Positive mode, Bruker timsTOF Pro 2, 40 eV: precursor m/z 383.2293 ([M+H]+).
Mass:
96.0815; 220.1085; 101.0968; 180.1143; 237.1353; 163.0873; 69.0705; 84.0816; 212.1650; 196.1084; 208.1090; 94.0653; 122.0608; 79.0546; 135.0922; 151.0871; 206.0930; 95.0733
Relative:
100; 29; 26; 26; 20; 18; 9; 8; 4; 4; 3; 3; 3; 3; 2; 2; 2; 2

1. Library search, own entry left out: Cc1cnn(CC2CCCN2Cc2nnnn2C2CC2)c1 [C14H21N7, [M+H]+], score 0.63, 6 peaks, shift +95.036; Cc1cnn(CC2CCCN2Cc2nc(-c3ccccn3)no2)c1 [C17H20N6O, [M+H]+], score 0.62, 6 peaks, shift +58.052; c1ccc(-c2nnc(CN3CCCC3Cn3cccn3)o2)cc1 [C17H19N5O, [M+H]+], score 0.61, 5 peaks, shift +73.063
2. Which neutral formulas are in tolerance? C18H30N4O5 (+1.1 ppm), C14H26N10O3 (+8.1 ppm), C13H28F2N8O3 (-8.4 ppm), C21H32F2N2S (-8.9 ppm); 49 CHNOPSFCl formulas within 10 ppm
3. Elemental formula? C18H30N4O5
4. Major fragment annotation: 237.1353 C11H17N4O2+, 220.1085 C11H14N3O2+, 212.1650 C12H22NO2+, 180.1143 C9H14N3O+, 101.0968 C6H13O+, 96.0815 C6H10N+, 84.0816 C5H10N+, 69.0705 C5H9+
5. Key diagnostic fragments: 84.0816 = tetrahydropyridinium (piperidine type)
6. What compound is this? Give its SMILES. COC(CC(C)C)C(=O)NCC1(O)CCN(C(=O)Cc2nonc2C)CC1
